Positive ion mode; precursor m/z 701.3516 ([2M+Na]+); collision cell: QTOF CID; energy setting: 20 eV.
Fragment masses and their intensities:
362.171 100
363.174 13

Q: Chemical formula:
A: C17H21N7O
